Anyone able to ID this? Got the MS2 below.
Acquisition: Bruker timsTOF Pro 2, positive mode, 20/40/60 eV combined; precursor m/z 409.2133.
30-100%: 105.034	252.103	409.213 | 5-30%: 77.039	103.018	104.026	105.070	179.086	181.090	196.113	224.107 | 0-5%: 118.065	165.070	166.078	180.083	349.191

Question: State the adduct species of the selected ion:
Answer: [M+H]+
Question: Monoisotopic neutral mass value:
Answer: 408.2049
Question: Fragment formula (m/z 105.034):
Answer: C7H5O+
Question: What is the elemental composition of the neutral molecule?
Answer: C24H28N2O4
Question: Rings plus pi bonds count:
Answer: 12
Question: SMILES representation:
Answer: COC(=O)C1(C)CN(C(=O)c2ccc(C(=O)NCc3cccc(C)c3)cc2)CC1C
